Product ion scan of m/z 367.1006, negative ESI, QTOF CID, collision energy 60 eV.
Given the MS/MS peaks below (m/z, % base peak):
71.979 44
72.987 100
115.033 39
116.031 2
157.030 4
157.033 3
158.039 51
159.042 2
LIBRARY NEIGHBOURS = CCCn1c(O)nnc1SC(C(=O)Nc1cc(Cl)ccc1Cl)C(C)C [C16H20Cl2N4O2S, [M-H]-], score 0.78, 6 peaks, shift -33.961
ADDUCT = [M-H]-
CANDIDATE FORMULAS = C9H12F4N10O2 (-0.6 ppm), C16H21ClN4O2S (+1.4 ppm), C10H16F3N8O2P (-1.9 ppm), C13H18F6O5 (+5.5 ppm); 132 CHNOPSFCl formulas within 10 ppm
FORMULA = C16H21ClN4O2S
PRECURSOR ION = C16H20ClN4O2S-
GROUPS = amide; thioether; benzene ring; aryl chloride
SMILES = CCCn1c(O)nnc1SC(C(=O)Nc1ccccc1Cl)C(C)C
